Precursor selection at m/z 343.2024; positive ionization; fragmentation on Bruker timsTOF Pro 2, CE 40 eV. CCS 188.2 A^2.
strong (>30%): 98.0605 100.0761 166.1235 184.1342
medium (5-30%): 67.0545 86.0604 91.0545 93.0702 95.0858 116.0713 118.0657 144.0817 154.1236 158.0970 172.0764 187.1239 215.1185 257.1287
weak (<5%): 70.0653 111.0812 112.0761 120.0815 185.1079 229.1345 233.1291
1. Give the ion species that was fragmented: [M+H]+
2. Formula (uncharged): C20H26N2O3
3. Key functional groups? alcohol, tertiary amine, benzene ring, morpholine
4. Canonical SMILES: Cc1ccc(-c2cc(CN3CCOCC3C3CCCC3O)on2)cc1
